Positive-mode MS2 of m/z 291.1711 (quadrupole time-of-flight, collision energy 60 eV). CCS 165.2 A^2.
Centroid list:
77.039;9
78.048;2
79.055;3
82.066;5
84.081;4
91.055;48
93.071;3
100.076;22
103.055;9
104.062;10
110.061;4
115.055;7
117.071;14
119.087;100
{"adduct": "[M+H]+", "formula": "C16H22N2O3", "smiles": "Cc1cccc(C)c1CC(=O)N1CCCC(O)(C(N)=O)C1", "name": "1-[2-(2,6-dimethylphenyl)acetyl]-3-hydroxypiperidine-3-carboxamide"}
